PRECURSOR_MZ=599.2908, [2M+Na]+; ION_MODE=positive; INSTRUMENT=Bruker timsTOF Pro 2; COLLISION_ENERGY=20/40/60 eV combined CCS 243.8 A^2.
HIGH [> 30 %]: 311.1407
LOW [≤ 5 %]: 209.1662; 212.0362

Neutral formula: C13H24N2O3S. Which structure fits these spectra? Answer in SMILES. CC1(C)CCN(C(=O)NCC2(CS(C)(=O)=O)CC2)C1.
